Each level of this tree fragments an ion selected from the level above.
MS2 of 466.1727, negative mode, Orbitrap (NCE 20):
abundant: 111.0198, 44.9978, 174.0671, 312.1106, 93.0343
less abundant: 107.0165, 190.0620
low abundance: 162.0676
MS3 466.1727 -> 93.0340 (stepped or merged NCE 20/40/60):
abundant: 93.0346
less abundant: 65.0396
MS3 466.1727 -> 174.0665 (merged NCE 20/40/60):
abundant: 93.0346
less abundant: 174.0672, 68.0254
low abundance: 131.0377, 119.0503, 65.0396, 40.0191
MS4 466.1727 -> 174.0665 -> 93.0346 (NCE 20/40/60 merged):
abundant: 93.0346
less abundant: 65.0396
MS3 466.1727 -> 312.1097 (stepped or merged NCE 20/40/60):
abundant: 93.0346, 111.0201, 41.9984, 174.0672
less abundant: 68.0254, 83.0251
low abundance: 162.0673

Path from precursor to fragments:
C23H24N5O6- -(C17H19N5O5)-> C6H5O-
C23H24N5O6- -(C14H16N2O5)-> C9H8N3O- -(C3H3N3)-> C6H5O-
C23H24N5O6- -(C8H10O3)-> C15H14N5O3-
ADDUCT: [M+HCOO]-
FORMULA: C22H23N5O4
SMILES: O=C(NCC(=O)N1CC(n2cc(COc3ccccc3)nn2)C1)OCc1ccccc1
